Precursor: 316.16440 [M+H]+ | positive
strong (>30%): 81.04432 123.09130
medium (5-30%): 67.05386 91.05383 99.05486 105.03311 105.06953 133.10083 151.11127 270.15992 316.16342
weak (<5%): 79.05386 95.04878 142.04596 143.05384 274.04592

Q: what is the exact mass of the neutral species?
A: 315.1583
Q: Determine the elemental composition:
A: C17H21N3O3
Q: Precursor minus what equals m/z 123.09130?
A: C10H11NO3
Q: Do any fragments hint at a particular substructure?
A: 91.05383 = benzyl/tropylium
Q: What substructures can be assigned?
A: carboxylic acid, tertiary amine, benzene ring, pyrazole
Q: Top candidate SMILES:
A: CC(C)n1ccc(CN2CCOc3ccccc3C2C(=O)O)n1
Q: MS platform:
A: Orbitrap ID-X
Q: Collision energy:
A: NCE 20/30/60 merged
